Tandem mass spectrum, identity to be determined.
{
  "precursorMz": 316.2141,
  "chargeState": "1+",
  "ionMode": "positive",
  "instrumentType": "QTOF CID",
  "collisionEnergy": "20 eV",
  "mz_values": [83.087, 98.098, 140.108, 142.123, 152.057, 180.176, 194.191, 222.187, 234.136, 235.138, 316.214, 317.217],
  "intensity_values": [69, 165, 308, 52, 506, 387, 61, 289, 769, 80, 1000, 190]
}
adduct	[M+H]+
formula	C17H25N5O
smiles	N#Cc1ncn(CC(=O)N(C2CCCCC2)C2CCCCC2)n1
